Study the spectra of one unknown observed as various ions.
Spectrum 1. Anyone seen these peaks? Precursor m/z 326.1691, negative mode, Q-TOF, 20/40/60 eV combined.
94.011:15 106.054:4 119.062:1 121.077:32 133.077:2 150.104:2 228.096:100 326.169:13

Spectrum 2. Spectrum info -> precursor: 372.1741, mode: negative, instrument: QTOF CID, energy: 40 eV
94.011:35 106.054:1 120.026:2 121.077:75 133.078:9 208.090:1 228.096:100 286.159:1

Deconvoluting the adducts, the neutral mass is 327.1764 from 326.1691 as [M-H]-, 327.1759 from 372.1741 as [M+HCOO]-.
{"formula": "C16H23F2N3O2", "fragments": "from the [M+HCOO]- precursor, 228.096 C10H12F2N3O-, 121.077 C7H9N2-, 94.011 C2H2F2NO-", "name": "2,2-difluoro-2-(1-hydroxycyclohexyl)-1-[4-(1H-pyrazol-5-yl)piperidin-1-yl]ethan-1-one", "smiles": "O=C(N1CCC(c2ccn[nH]2)CC1)C(F)(F)C1(O)CCCCC1"}
